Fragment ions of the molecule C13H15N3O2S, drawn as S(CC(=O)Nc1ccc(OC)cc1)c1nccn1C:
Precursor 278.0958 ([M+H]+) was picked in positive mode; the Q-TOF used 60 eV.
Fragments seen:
71.990	773	C2H2NS+
77.039	706	C6H5+
82.053	916	C4H6N2+
83.060	999	C4H7N2+
95.060	945
104.050	525	C7H6N+
127.033	717	C5H7N2S+
132.044	631	C8H6NO+
Collision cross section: 162.6
